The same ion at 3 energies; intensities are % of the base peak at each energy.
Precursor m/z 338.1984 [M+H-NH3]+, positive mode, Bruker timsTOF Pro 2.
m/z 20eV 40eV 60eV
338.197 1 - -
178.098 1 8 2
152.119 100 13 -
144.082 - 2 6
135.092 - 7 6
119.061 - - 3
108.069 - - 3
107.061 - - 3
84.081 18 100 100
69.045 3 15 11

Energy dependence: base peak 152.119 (C8H14N3+) at low CE -> 84.081 (C5H10N+) at high CE.
FORMULA: C19H26N6O
SMILES: Cc1cc(C(=O)N2CC(c3nc(C(C)C)n[nH]3)C(C3CC3)C2)c(C)nn1
